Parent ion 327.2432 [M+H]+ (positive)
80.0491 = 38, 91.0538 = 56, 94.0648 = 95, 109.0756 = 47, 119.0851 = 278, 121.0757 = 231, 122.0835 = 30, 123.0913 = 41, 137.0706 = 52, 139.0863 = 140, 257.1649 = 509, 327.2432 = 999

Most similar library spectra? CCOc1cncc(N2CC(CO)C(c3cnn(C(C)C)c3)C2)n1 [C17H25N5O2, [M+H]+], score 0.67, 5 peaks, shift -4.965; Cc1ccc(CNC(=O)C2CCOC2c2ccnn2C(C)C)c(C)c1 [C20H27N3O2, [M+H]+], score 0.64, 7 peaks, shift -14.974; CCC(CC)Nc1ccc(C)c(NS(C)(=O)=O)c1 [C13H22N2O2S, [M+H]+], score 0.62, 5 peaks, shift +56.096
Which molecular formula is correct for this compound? C21H30N2O
Give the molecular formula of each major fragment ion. 257.1649 C16H21N2O+, 139.0863 C7H11N2O+, 121.0757 C7H9N2+, 119.0851 C9H11+, 94.0648 C6H8N+
Identify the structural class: Ethers
Connectivity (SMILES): CCC(CC)Nc1cc(C)nc(Oc2c(C)cc(C)cc2C)c1C
Which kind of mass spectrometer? Orbitrap ID-X
CE: NCE 20/60 merged
